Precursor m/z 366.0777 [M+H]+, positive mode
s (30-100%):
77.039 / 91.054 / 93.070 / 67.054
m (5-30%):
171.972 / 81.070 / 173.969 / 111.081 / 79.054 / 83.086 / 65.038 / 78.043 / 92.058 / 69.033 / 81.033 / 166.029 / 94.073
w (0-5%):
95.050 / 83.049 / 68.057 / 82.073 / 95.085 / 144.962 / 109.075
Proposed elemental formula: C17H17Cl2N3O2. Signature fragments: 77.039 = phenyl. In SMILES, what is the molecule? CC1(C(=O)Nc2cnn(-c3ccc(Cl)cc3Cl)c2)CC2CCC1O2. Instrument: Bruker timsTOF Pro 2. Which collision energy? 60 eV. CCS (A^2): 191.2.
